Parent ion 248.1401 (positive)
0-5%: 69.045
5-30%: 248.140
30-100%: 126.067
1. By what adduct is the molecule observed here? [M+H]+
2. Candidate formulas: C10H18FN3O3 (-1.6 ppm), C13H17N3O2 (+3.0 ppm), C8H18ClN7 (+6.5 ppm), C8H17F4N3O (+8.3 ppm); 6 CHNOPSFCl formulas within 10 ppm
3. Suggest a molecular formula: C13H17N3O2
4. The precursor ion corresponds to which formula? C13H18N3O2+
5. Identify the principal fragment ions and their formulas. 126.067 C5H8N3O+
6. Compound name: 1-[2-(3-ethylphenoxy)ethyl]-4-methyl-4,5-dihydro-1H-1,2,4-triazol-5-one
7. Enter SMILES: c1(=O)n(C)cnn1CCOc1cccc(CC)c1
8. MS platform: Bruker timsTOF Pro 2
9. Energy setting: 20 eV
10. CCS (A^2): 158.0
